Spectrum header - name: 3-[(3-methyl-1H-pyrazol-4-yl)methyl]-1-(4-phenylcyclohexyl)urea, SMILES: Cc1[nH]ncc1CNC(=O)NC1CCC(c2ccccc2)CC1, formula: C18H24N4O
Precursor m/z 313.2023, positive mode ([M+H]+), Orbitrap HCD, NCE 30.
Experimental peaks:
above 30% of base peak: 83.0600, 95.0601. 5-30%: 138.0659. below 5%: 174.1276, 219.1496, 313.2027.
